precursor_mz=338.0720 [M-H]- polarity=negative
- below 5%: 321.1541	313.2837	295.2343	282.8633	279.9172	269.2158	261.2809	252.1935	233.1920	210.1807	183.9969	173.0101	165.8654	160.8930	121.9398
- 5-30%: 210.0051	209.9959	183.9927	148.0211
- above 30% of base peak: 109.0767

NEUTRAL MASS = 339.0786
FORMULA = C15H15ClFN3O3
FRAGMENTS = 209.9959 C9H5ClNO3-, 183.9969 C8H4ClFNO-, 148.0211 C8H3FNO-, 109.0767 C6H9N2-
SMILES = CCCn1cc(C(=O)NC(C(=O)O)c2ccc(Cl)c(F)c2)cn1
INSTRUMENT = Bruker timsTOF Pro 2
COLLISION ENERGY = 40 eV
CCS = 244.2
